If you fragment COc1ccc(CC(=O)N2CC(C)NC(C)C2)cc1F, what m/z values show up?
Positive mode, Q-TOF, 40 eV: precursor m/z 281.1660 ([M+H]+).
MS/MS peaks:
strong: 139.0562 [C8H8FO+]
medium: 115.1238 [C6H15N2+]	98.0976 [C6H12N+]
weak: 105.0343	77.0396	224.1090 [C12H15FNO2+]
Collision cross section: 167.6
